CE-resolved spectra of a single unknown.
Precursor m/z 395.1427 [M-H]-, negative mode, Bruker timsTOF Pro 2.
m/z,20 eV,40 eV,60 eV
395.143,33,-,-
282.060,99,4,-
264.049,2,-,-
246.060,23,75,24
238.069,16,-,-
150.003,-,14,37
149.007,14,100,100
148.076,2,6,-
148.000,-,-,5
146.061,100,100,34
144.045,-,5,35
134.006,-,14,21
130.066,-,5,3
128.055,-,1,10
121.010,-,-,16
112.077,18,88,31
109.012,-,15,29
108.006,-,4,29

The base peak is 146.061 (C9H8NO-) when the collision energy is low and 149.007 (C8H5OS-) when it is high.
What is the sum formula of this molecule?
C22H24N2O3S
Which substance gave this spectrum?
N-[(1S,2R)-2-hydroxy-2,3-dihydro-1H-inden-1-yl]-2-{[2-oxo-2-(pyrrolidin-1-yl)ethyl]sulfanyl}benzamide
Write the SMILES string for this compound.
O=C(NC1c2ccccc2CC1O)c1ccccc1SCC(=O)N1CCCC1
